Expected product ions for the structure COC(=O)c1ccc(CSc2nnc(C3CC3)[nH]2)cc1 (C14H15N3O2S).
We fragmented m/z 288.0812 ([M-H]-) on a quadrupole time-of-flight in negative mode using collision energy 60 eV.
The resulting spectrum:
mass = { 105.033, 108.056, 138.012, 139.021 };
y = { 4, 9, 7, 100 };
annotation = ["C7H5O-", "C5H6N3-", "C5H4N3S-", "C7H7OS-"]
Collision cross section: 174.3
